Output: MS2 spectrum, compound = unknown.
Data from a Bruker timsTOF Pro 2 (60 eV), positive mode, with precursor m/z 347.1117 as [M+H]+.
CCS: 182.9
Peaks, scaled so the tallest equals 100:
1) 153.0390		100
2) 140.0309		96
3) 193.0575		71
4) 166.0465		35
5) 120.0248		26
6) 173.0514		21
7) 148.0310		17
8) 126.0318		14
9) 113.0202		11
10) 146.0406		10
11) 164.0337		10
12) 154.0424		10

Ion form [M+H]+; neutral M computed as 347.1117 - 1.0073 = 346.1044.
94 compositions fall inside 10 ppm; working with C17H13F3N4O (+0.8 ppm; RDBE 12).
Consistent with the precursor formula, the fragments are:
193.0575 C10H7F2N2+, loss of C7H7FN2O
173.0514 C10H6FN2+, loss of C7H8F2N2O
146.0406 C9H5FN+, loss of C8H9F2N3O
120.0248 C7H3FN+, loss of C10H11F2N3O
113.0202 C6H3F2+, loss of C11H11FN4O
Pretty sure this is NC(=O)c1ccc(NCc2ccn(-c3c(F)cccc3F)n2)cc1F - formula checks out as C17H13F3N4O.
